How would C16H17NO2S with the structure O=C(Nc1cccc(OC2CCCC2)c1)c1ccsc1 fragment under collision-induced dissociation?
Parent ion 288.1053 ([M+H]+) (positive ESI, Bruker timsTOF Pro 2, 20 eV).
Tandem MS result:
dominant: 220.043
intermediate: 110.990,136.040,222.039,288.105
minor: 85.010
